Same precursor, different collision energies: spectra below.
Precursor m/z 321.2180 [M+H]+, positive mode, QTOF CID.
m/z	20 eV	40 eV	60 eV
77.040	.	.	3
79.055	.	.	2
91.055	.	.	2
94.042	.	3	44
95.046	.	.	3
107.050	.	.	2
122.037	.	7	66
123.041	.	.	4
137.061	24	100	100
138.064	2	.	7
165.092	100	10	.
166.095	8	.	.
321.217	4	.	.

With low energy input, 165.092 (C10H13O2+) is the prominent product ion; with high energy input, 137.061 (C8H9O2+) is.
Fragments: 165.092 C10H13O2+, 137.061 C8H9O2+, 122.037 C7H6O2+, 94.042 C6H6O+
Formula: C18H28N2O3
Smiles: CCOc1ccc(CNCC2CN(C3CC3)CCO2)cc1OC
